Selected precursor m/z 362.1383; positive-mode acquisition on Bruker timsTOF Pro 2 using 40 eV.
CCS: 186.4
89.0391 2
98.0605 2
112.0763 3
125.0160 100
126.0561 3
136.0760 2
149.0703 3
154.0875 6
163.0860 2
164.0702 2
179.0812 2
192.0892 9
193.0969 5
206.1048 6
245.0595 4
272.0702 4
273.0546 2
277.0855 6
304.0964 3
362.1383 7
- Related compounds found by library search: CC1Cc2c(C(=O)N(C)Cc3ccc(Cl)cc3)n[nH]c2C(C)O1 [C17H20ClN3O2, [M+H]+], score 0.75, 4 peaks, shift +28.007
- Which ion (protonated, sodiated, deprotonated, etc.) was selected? [M+H]+
- Which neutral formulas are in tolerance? C17H20ClN5O2 (+1.3 ppm), C13H25ClFNO7 (+1.8 ppm), C14H26ClF2NO3S (+5.6 ppm), C9H25Cl2N9S (-5.7 ppm); 85 CHNOPSFCl formulas within 10 ppm
- Assigned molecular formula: C17H20ClN5O2
- Interpreted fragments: 304.0964 C14H15ClN5O+; 272.0702 C13H11ClN5+; 125.0160 C7H6Cl+
- Characteristic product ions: 125.0160 = chlorobenzyl
- Report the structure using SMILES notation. COCc1cc(N(CCCO)Cc2cccc(Cl)c2)n2ncnc2n1
